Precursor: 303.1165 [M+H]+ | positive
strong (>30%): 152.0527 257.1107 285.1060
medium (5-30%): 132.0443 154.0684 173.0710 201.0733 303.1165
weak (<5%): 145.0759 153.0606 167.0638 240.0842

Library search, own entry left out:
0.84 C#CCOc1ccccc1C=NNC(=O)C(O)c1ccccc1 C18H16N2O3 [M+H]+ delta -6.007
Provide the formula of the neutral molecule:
C16H18N2O2S
Main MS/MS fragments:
285.1060 C16H17N2OS+; 257.1107 C15H17N2S+; 152.0527 C8H10NS+
Neutral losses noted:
H2O (water) to 285.1060
Proper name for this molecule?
N'-[1-(5-ethyl-2-thienyl)ethylidene]-2-hydroxy-2-phenylacetohydrazide
What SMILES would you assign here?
CCc1ccc(C(C)=NNC(=O)C(O)c2ccccc2)s1
Instrument:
Orbitrap ID-X
Collision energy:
15% (normalized)
